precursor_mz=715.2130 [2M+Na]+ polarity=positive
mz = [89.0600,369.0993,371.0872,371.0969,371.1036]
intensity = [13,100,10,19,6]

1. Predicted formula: C16H16ClFN6
2. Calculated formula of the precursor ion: C32H32Cl2F2N12Na+
3. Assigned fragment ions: 369.0993 C16H16ClFN6Na+
4. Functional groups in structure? benzene ring; pyrazole; pyrimidine; aryl fluoride; aryl chloride
5. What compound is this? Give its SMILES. c1(N)cc(C)nn1-c1cc(N(C)Cc2c(F)cccc2Cl)ncn1
6. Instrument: Bruker timsTOF Pro 2
7. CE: 40 eV
8. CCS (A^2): 272.1
